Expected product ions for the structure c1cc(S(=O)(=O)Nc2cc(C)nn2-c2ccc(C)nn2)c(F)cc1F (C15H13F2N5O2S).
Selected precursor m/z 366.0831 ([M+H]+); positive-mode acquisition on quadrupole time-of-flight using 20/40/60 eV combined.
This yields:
w (<5%):
95.0605 [C5H7N2+] / 188.0935 [C9H10N5+]
m (5-30%):
122.0715 / 148.0782 / 174.0775 [C8H8N5+] / 366.0841 [C15H14F2N5O2S+]
s (>30%):
149.0827 / 189.1014
